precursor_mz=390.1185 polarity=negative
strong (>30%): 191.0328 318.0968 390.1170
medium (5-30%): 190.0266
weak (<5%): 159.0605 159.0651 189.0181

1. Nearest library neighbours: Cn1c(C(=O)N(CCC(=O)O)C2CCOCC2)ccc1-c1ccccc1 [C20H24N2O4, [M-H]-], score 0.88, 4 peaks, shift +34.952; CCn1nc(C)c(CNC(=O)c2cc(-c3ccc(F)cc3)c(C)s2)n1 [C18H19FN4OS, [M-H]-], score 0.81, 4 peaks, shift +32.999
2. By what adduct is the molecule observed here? [M-H]-
3. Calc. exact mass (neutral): 391.1254
4. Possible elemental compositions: C13H22FN7O2S2 (-0.7 ppm), C20H22FNO4S (+1.1 ppm), C19H21NO8 (-2.4 ppm), C15H26ClN5OS2 (-2.4 ppm), C15H20F3N5O2S (-8.2 ppm); 123 CHNOPSFCl formulas within 10 ppm
5. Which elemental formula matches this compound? C20H22FNO4S
6. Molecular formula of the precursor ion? C20H21FNO4S-
7. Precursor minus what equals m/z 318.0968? C3H4O2
8. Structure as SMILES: Cc1sc(C(=O)N(CCC(=O)O)C2CCOCC2)cc1-c1ccc(F)cc1
9. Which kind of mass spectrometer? Bruker timsTOF Pro 2
10. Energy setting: 20/40/60 eV combined
11. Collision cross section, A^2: 205.4
